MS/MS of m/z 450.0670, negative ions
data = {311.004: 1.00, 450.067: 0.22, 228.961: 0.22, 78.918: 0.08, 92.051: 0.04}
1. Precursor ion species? [M+HCOO]-
2. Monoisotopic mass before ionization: 405.0688
3. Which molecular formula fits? C18H20BrN3O3
4. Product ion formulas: 311.004 C12H12BrN2O3-; 228.961 C7H6BrN2O2-; 92.051 C6H6N-; 78.918 Br-
5. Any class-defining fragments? 78.918 = bromide
6. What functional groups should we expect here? amide; alcohol; pyridine; piperidine; aryl bromide
7. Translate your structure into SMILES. O=C(Cn1cc(Br)ccc1=O)N1CCC(O)(Cc2ccncc2)CC1
8. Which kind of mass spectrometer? Bruker timsTOF Pro 2
9. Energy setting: 20/40/60 eV combined
10. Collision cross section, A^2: 197.9
